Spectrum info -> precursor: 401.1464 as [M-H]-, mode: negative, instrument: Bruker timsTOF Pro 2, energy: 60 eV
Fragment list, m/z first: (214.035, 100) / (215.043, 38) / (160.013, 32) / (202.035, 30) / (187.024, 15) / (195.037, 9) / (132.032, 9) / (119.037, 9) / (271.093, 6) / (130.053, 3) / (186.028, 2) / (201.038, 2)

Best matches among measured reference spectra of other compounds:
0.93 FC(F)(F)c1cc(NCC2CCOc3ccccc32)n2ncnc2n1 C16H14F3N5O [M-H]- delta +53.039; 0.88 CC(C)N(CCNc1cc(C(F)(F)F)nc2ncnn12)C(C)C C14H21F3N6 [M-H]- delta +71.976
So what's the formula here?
C18H17F3N8
Precursor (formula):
C18H16F3N8-
Structure, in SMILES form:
FC(F)(F)c1cc(N2CCN(Cc3nc4ccccc4[nH]3)CC2)n2ncnc2n1
Which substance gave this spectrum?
2-({4-[5-(trifluoromethyl)-[1,2,4]triazolo[1,5-a]pyrimidin-7-yl]piperazin-1-yl}methyl)-1H-1,3-benzodiazole
